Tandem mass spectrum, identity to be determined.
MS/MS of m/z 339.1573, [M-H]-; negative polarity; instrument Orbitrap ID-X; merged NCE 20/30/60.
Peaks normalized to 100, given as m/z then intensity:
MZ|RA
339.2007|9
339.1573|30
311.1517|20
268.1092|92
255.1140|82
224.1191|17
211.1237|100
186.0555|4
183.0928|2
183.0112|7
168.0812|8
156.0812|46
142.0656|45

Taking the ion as [M-H]-, the neutral mass is 339.1573 + 1.0073 = 340.1646 Da.
Filtering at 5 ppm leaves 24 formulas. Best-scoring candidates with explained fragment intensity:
C17H20N6O2 -0.6 ppm, 98%
C9H22ClFN10O -1.4 ppm, 94%
C14H21FN6O3 -3.9 ppm, 94%
The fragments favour C17H20N6O2 (-0.6 ppm; RDBE 11).
The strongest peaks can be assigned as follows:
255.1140 C15H15N2O2-, loss of C2H4N4
211.1237 C14H15N2-, loss of C3H4N4O2
168.0812 C12H10N-, loss of C5H9N5O2
156.0812 C11H10N-, loss of C6H9N5O2
142.0656 C10H8N-, loss of C7H11N5O2
The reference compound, Cn1nnc(CN2CCC(c3c[nH]c4ccc(C(=O)O)cc34)CC2)n1, has the formula C17H20N6O2.
